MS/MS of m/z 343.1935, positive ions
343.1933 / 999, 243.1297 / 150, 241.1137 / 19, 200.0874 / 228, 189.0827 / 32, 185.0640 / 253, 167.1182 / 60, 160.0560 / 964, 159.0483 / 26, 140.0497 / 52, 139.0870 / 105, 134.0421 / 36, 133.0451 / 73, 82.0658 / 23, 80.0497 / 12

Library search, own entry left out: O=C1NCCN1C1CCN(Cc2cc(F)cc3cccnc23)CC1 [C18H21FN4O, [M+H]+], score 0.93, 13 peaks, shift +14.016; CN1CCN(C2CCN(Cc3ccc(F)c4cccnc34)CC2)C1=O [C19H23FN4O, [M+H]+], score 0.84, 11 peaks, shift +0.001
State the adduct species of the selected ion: [M+H]+
Which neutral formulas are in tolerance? C16H32F2OS2 (-0.1 ppm), C21H27ClN2 (-0.2 ppm), C11H25ClF2N8 (+1.0 ppm), C19H23FN4O (+1.9 ppm), C18H28ClFN2O (-3.5 ppm); 42 CHNOPSFCl formulas within 10 ppm
So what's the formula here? C19H23FN4O
List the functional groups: tertiary amine; urea; benzene ring; pyridine; piperidine; aryl fluoride
Predicted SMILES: CN1CCN(C2CCN(Cc3cc(F)cc4cccnc34)CC2)C1=O
Which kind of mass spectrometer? Bruker timsTOF Pro 2
Energy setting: stepped 20/40/60 eV
CCS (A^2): 178.6
